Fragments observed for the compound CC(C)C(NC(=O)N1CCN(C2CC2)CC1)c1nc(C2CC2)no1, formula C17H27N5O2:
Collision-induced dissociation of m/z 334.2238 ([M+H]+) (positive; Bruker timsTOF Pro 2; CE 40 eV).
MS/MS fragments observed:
mz,Abundance [%],Annotation
72.081,10,C4H10N+
82.065,5,C5H8N+
84.068,7,C4H8N2+
84.081,9,C5H10N+
98.097,30,C6H12N+
125.108,5,C7H13N2+
127.124,100,C7H15N2+
153.103,37,C8H13N2O+
Collision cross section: 180.7
